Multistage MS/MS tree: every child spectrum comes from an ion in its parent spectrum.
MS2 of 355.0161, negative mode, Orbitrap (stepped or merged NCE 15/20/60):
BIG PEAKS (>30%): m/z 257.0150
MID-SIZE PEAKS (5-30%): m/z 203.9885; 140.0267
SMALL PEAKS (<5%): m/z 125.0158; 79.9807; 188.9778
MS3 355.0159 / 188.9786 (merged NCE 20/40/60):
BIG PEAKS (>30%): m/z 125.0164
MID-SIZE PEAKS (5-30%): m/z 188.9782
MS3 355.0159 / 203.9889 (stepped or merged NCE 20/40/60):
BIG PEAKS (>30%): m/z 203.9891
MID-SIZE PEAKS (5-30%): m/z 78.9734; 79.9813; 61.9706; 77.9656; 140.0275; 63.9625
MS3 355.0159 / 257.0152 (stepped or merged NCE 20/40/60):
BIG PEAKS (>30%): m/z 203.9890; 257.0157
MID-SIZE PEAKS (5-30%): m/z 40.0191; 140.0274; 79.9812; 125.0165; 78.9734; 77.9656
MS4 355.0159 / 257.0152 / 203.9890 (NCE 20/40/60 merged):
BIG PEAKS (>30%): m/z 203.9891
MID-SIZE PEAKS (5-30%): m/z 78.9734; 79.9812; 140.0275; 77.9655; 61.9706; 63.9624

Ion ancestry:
C14H12ClN2O5S-, minus C7H6N2O3 gives C7H6ClO2S-
C14H12ClN2O5S-, minus C7H5NO3 gives C7H7ClNO2S-
C14H12ClN2O5S-, minus C4H2O3 gives C10H10ClN2O2S-, minus C3H3N gives C7H7ClNO2S-
Q: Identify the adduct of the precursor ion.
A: [M-H]-
Q: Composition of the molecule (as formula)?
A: C14H13ClN2O5S
Q: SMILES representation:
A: Cc1cc(Cl)ccc1S(=O)(=O)N1CCc2onc(C(=O)O)c2C1
